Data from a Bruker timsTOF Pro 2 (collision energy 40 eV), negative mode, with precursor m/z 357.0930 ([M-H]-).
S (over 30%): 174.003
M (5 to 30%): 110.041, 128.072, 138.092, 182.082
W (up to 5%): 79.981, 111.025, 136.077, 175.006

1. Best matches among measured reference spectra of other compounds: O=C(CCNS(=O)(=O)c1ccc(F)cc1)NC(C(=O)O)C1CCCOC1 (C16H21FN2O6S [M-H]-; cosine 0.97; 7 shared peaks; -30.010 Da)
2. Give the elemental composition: C15H19FN2O5S
3. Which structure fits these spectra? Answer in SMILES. O=C(CCNS(=O)(=O)c1ccc(F)cc1)NC(CC1CC1)C(=O)O
